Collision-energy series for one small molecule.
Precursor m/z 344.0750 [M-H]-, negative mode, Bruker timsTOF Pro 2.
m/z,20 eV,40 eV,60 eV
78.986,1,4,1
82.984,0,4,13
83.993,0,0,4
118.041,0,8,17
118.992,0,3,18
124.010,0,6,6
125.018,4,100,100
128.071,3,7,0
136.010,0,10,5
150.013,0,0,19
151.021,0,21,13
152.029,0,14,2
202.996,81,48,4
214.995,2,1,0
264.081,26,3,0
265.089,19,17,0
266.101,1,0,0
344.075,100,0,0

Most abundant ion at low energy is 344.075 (C13H18N3O4S2-); at high energy it is 125.018 (C5H5N2S-).
formula	C13H19N3O4S2
smiles	CCOC1CC1C(=O)N1CCc2nc(NS(C)(=O)=O)sc2C1
